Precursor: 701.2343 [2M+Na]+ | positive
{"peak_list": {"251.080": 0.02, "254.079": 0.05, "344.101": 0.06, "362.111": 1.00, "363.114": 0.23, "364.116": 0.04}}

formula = C18H17N3O4
rdbe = 12
smiles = O=C(CCc1nc(-c2ccoc2)no1)N1CCCc2cccc(O)c21
instrument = Bruker timsTOF Pro 2
collision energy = 40 eV
ccs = 245.2
